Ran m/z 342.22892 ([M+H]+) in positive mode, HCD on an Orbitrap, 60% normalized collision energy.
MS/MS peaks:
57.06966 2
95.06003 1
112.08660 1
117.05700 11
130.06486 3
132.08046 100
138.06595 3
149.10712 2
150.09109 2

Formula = C19H27N5O
Smiles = C(C(C)C)n1ncc(NC(=O)NC2CCCc3cccnc32)c1CC
